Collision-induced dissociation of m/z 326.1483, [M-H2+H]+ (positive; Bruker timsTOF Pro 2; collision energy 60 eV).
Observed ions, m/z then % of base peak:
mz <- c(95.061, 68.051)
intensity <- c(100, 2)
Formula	C18H21N3O3
Smiles	COc1ccnc(N2CCN(Cc3ccc(C(=O)O)cc3)CC2)c1
